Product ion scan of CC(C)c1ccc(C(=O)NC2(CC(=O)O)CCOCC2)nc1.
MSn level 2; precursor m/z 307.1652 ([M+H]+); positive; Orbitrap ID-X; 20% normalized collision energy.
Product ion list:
165.1022 <100%>(C9H13N2O+) 307.1653 <18%>(C16H23N2O4+) 125.0596 <11%>(C7H9O2+) 166.0863 <11%> 247.1443 <6%>(C14H19N2O2+) 289.1549 <5%>(C16H21N2O3+) 147.0917 <4%>(C9H11N2+) 113.0597 <3%>(C6H9O2+)
